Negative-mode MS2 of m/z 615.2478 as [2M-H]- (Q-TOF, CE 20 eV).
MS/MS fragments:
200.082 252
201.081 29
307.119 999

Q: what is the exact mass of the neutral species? 308.1273
What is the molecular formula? C17H16N4O2
Give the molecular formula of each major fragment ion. 307.119 C17H15N4O2-, 200.082 C11H10N3O-
Predicted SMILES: Cc1cc(C(=O)NCc2ccc(O)nc2)nn1-c1ccccc1
